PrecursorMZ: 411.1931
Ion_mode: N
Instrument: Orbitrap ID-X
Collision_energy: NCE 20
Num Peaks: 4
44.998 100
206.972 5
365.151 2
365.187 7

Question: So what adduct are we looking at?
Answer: [M+HCOO]-
Question: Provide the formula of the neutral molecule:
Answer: C22H26N2O3
Question: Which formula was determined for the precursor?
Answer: C23H27N2O5-
Question: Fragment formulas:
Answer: 365.187 C22H25N2O3-
Question: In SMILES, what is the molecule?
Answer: COCC1CCN(C(=O)c2ccc(C(=O)NCc3cccc(C)c3)cc2)C1
Question: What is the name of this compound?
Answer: 4-[3-(methoxymethyl)pyrrolidine-1-carbonyl]-N-[(3-methylphenyl)methyl]benzamide
